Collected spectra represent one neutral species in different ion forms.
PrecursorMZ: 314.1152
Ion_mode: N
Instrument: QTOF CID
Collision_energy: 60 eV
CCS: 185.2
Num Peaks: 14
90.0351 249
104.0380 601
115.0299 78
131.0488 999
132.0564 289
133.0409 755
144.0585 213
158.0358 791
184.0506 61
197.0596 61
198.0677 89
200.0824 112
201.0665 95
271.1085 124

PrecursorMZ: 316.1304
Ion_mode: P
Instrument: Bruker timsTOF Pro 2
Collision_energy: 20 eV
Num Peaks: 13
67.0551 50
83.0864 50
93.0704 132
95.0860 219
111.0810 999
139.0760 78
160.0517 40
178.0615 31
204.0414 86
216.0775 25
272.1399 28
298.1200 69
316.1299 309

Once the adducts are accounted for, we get 315.1225 from 314.1152 as [M-H]-, 315.1231 from 316.1304 as [M+H]+.
Candidate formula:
C16H17N3O4
Peak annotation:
from the [M-H]- precursor, 158.0358 C8H4N3O-, 133.0409 C7H5N2O-, 132.0564 C7H6N3-, 131.0488 C9H7O-, 90.0351 C6H4N-
Which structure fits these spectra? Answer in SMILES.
CC1(C(=O)Nc2cccc(-c3noc(=O)[nH]3)c2)CC2CCC1O2
